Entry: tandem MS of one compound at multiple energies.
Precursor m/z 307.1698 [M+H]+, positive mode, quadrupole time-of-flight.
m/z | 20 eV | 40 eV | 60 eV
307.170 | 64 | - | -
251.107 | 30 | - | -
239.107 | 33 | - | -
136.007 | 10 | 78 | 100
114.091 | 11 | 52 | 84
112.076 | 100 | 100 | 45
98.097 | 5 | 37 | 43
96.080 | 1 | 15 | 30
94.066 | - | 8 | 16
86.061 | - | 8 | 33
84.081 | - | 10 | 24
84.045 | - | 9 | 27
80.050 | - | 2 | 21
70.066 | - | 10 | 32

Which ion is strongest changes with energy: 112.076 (C6H10NO+) at the low end, 136.007 (C3H6NO3S+) at the high end.
fragments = 251.107 C9H19N2O4S+, 239.107 C8H19N2O4S+, 136.007 C3H6NO3S+, 114.091 C6H12NO+, 112.076 C6H10NO+, 98.097 C6H12N+, 96.080 C6H10N+, 94.066 C6H8N+
formula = C13H26N2O4S
smiles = CC1CN(S(=O)(=O)N2CCOC(C(C)C)C2)CC(C)O1
